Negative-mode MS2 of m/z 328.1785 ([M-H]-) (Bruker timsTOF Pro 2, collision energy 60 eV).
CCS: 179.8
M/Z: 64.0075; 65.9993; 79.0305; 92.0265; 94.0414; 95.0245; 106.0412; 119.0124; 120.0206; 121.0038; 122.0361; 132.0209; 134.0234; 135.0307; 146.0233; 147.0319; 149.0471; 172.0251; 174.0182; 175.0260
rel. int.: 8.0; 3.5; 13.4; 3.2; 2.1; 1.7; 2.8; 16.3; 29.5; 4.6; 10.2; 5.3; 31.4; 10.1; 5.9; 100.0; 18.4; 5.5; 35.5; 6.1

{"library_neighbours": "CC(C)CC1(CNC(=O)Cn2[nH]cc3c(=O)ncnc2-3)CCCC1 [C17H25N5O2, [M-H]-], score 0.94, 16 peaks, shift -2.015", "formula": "C17H23N5O2", "smiles": "CC1(C)C2CCC1(C)C(NC(=O)Cn1[nH]cc3c(=O)ncnc1-3)C2"}
